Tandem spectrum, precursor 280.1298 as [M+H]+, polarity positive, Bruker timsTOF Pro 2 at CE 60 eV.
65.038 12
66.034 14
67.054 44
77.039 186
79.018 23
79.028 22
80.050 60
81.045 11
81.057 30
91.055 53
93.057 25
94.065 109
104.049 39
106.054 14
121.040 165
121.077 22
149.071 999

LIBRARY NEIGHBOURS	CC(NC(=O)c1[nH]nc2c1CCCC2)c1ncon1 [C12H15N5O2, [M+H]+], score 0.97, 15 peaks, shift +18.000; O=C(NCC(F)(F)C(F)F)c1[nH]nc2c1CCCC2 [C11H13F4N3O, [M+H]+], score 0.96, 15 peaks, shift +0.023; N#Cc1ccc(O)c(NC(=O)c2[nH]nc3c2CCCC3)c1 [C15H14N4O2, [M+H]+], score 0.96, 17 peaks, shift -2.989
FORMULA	C13H17N3O4
PRECURSOR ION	C13H18N3O4+
FRAGMENTS	149.071 C8H9N2O+, 121.040 C6H5N2O+, 104.049 C7H6N+
SMILES	O=C(O)C1CN(C(=O)c2n[nH]c3c2CCCC3)CCO1
